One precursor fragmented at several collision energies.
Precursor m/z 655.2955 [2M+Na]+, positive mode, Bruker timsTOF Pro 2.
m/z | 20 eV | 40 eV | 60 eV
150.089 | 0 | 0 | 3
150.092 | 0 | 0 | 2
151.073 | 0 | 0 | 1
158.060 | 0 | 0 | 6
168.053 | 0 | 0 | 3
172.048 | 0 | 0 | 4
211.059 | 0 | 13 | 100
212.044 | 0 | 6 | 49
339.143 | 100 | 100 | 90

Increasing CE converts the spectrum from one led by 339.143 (C16H20N4NaO3+) to one led by 211.059 (C9H8N4NaO+).
Which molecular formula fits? C16H20N4O3
Can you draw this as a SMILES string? CC(C)C(C)(CC(=O)O)NC(=O)c1cc(-n2cccn2)ccn1
